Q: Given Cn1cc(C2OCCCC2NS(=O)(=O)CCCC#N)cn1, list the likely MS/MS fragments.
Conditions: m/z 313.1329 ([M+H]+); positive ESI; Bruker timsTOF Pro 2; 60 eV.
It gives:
(80.0506, 16) <C5H6N+>;(82.0659, 9) <C5H8N+>;(83.0611, 24) <C4H7N2+>;(93.0450, 9) <C5H5N2+>;(94.0654, 12);(95.0611, 100) <C5H7N2+>;(98.0607, 34) <C5H8NO+>;(105.0449, 9) <C6H5N2+>;(109.0770, 31) <C6H9N2+>;(110.0479, 10) <C5H6N2O+>;(111.0561, 34) <C5H7N2O+>;(119.0613, 12) <C7H7N2+>;(121.0651, 9);(121.0766, 13) <C7H9N2+>;(136.0880, 13) <C7H10N3+>;(137.0713, 11) <C7H9N2O+>
CCS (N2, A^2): 164.6
